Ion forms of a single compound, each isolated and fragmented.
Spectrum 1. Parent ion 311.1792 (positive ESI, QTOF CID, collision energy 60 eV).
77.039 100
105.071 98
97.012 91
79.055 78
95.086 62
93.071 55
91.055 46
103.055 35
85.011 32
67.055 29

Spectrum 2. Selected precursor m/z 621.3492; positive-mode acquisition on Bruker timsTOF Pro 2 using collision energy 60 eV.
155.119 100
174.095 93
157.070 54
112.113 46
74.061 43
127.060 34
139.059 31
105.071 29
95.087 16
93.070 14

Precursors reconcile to 310.1719 from 311.1792 as [M+H]+; 310.1710 from 621.3492 as [2M+H]+.
- Based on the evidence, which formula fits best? C16H26N2O2S
- Identify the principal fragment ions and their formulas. from the [2M+H]+ precursor, 174.095 C8H16NOS+; 157.070 C8H13OS+; 155.119 C8H15N2O+; 112.113 C7H14N+; 74.061 C3H8NO+
- Any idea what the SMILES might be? O=C(NCC1CC=CCC1)NC1CCOC2(CCSC2)C1
